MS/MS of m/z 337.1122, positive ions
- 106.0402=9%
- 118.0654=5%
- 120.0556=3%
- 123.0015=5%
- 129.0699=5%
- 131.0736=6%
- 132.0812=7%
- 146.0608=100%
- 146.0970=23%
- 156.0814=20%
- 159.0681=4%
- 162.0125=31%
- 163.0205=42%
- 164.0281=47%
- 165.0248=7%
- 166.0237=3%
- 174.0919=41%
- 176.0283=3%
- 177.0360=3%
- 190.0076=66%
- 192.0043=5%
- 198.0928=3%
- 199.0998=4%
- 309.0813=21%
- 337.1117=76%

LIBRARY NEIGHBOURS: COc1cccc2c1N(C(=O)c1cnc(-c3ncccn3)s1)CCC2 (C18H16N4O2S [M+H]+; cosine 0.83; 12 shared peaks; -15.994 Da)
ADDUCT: [M+H]+
NEUTRAL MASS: 336.1045
CANDIDATE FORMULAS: C18H16N4OS (+1.3 ppm), C10H17F5N4OS (+1.8 ppm), C9H16F4N4O5 (-2.3 ppm); 84 CHNOPSFCl formulas within 10 ppm
FORMULA: C18H16N4OS
FRAGMENTS: 309.0813 C16H13N4OS+; 190.0076 C8H4N3OS+; 174.0919 C11H12NO+; 164.0281 C7H6N3S+; 162.0125 C7H4N3S+; 156.0814 C11H10N+; 146.0970 C10H12N+; 146.0608 C9H8NO+
SMILES: Cc1cccc2c1N(C(=O)c1cnc(-c3ncccn3)s1)CCC2
NAME: 8-methyl-1-[2-(pyrimidin-2-yl)-1,3-thiazole-5-carbonyl]-1,2,3,4-tetrahydroquinoline
INSTRUMENT: Bruker timsTOF Pro 2
COLLISION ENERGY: 40 eV
CCS: 176.2
